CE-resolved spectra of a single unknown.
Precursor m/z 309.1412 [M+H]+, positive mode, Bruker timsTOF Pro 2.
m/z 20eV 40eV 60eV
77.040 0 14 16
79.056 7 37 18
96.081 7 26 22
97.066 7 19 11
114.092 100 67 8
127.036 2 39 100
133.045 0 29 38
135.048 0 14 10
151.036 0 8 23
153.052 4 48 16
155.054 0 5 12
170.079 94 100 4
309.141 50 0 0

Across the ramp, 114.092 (C6H12NO+) is the base peak at the low end and 127.036 (C7H5F2+) at the high end.
1. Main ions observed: 170.079 C9H10F2N+, 155.054 C8H7F2N+, 153.052 C9H7F2+, 151.036 C9H5F2+, 135.048 C8H6FN+, 127.036 C7H5F2+, 114.092 C6H12NO+, 97.066 C6H9O+
2. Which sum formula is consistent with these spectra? C16H18F2N2O2
3. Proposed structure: O=C(NC1CC2CCC1O2)NC1CC1c1ccc(F)cc1F
